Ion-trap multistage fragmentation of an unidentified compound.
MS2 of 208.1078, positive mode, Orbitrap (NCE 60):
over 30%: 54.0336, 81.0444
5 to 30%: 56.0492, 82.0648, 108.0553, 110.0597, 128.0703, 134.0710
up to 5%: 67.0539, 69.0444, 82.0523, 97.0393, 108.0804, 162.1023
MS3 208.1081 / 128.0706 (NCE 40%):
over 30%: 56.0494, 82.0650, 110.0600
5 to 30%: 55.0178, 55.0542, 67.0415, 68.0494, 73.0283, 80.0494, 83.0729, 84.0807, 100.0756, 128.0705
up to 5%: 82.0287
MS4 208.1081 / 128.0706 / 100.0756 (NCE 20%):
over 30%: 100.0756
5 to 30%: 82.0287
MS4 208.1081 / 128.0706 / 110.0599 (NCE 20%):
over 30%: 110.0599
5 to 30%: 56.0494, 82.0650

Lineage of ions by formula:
C10H14N3O2+, minus C4H4N2 gives C6H10NO2+, minus CO gives C5H10NO+
C10H14N3O2+, minus C4H4N2 gives C6H10NO2+, minus H2O gives C6H8NO+
Question: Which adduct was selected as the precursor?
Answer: [M+H]+
Question: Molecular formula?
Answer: C10H13N3O2
Question: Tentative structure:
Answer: O=C(O)C1CCCN(c2cnccn2)C1
